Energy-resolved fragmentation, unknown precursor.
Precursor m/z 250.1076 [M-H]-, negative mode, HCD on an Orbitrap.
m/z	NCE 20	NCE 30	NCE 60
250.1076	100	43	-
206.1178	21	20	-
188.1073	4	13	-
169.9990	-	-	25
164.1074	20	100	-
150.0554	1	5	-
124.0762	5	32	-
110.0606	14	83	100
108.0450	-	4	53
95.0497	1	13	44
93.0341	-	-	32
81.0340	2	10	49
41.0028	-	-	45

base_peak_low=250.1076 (C13H16NO4-); base_peak_high=110.0606 (C6H8NO-)
Question: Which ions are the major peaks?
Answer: 206.1178 C12H16NO2-, 188.1073 C12H14NO-, 164.1074 C10H14NO-, 124.0762 C7H10NO-, 110.0606 C6H8NO-, 108.0450 C6H6NO-, 95.0497 C6H7O-, 93.0341 C6H5O-
Question: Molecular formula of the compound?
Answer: C13H17NO4
Question: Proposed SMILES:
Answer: C1CCC(C(=O)O)N(C(=O)c2oc(C)cc2C)C1
